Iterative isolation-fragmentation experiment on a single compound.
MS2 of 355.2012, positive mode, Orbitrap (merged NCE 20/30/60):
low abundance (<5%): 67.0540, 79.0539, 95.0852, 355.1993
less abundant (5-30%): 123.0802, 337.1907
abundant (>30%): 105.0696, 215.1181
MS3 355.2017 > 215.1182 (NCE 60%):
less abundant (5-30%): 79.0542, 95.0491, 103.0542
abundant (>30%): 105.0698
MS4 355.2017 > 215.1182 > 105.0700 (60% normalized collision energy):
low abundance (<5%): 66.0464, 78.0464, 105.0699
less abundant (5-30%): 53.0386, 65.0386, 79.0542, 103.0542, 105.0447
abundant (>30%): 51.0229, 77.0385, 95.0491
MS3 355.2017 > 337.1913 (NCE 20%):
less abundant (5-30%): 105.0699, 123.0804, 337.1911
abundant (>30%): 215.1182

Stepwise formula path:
C21H27N2O3+ -(C8H12O2)-> C13H15N2O+ -(C5H6N2O)-> C8H9+
C21H27N2O3+ -(H2O)-> C21H25N2O2+
adduct	[M+H]+
formula	C21H26N2O3
smiles	Cc1ccc(Cn2cccc(NC(=O)CC3(O)CCCCC3)c2=O)cc1
